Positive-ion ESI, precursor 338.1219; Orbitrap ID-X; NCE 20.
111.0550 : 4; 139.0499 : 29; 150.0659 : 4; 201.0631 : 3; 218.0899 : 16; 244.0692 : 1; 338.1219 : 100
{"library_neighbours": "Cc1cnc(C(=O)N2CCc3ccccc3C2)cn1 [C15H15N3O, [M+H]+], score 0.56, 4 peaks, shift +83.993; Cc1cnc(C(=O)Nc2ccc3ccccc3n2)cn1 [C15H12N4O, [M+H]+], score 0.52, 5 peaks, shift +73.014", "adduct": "[M+H]+", "neutral_mass": "337.1150", "formula": "C15H14F3N5O", "fragments": "218.0899 C9H11F3N3+, 150.0659 C7H8N3O+", "smiles": "c1ccnc(C(=O)N2CCC(c3nccc(C(F)(F)F)n3)C2)c1N"}
